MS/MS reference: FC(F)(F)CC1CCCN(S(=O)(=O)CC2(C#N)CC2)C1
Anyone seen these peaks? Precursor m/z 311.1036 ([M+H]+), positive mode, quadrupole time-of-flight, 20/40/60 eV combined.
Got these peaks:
above 30% of base peak: 166.0841 [C7H11F3N+]. 5-30%: 80.0499 [C5H6N+]	138.0529 [C5H7F3N+]	168.0996 [C7H13F3N+]	180.0997	214.0513 [C7H11F3NOS+]	247.1420	311.1043 [C12H18F3N2O2S+]. below 5%: 84.0814 [C5H10N+]	117.0509 [C6H7F2+].
